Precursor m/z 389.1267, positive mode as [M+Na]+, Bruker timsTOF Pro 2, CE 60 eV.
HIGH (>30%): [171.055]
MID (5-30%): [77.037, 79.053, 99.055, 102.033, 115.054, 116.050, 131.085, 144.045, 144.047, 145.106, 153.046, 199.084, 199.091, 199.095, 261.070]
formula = C21H19FN2O3
smiles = C=CCN(Cc1ccccc1F)C(=O)c1ccc(N2C(=O)CCC2=O)cc1
